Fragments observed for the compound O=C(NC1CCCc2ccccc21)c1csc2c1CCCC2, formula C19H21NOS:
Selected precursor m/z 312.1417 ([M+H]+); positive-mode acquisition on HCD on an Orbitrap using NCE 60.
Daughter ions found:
57.0699|2
91.0539|23
97.0104|30
116.0617|2
129.0697|5
131.0853|100
139.0574|44
